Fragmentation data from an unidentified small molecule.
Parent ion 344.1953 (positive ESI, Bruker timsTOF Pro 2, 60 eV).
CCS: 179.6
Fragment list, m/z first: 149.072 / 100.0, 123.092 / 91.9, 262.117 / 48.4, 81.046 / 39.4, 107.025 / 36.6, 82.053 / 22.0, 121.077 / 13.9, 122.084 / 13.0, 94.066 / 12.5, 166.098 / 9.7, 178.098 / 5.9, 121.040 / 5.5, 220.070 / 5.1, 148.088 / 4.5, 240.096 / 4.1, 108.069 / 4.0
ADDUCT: [M+H]+
NEUTRAL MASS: 343.1871
FORMULA: C17H24F3N3O
RDBE: 6
SMILES: O=C(c1cnc2n1CCCC2)N(CCC(F)(F)F)C1CCCCC1
NAME: N-cyclohexyl-N-(3,3,3-trifluoropropyl)-5H,6H,7H,8H-imidazo[1,2-a]pyridine-3-carboxamide
